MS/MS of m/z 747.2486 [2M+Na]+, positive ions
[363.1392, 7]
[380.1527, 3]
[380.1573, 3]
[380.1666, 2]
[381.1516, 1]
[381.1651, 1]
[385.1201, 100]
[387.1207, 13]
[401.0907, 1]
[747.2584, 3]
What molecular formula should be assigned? C18H22N2O4S. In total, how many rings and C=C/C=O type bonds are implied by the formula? 9. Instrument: Bruker timsTOF Pro 2. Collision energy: 20 eV. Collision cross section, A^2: 265.1.
